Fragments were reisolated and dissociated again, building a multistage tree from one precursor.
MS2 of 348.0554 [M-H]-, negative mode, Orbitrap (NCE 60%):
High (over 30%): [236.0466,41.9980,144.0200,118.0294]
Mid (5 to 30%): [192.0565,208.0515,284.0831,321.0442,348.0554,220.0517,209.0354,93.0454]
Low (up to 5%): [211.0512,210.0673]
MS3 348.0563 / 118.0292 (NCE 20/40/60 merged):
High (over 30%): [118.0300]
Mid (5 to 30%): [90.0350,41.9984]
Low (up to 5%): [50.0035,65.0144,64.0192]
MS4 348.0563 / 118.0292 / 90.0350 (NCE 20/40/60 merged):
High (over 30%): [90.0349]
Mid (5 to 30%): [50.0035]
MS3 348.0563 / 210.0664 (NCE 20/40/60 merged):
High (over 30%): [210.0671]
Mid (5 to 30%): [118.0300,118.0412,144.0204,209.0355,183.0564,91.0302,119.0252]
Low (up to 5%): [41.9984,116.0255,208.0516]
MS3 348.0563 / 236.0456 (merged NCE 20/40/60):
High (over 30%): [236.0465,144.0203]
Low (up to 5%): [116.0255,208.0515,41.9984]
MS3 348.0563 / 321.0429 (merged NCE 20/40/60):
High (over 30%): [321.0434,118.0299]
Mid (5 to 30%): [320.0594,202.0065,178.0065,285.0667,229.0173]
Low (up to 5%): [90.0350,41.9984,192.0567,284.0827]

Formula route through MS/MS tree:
C19H11ClN3O2-, minus C12H7ClN2O gives C7H4NO-, minus CO gives C6H4N-
C19H11ClN3O2-, minus C7H3ClO gives C12H8N3O-
C19H11ClN3O2-, minus C6H5Cl gives C13H6N3O2-
C19H11ClN3O2-, minus CHN gives C18H10ClN2O2-
{"formula": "C19H12ClN3O2", "smiles": "O=C(Nc1cncc(-c2nc3ccccc3o2)c1)c1cccc(Cl)c1"}
